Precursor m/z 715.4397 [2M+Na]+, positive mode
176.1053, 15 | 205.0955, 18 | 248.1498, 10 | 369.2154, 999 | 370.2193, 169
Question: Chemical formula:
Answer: C20H30N2O3
Question: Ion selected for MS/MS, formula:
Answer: C40H60N4NaO6+
Question: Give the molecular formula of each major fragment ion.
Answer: 369.2154 C20H30N2NaO3+
Question: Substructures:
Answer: amide, benzene ring, piperidine
Question: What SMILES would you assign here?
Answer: Cc1cccc(C)c1OCCNC(=O)C1CCCN(C(=O)C(C)C)C1
Question: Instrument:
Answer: Bruker timsTOF Pro 2
Question: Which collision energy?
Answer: 60 eV
Question: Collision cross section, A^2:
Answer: 269.1
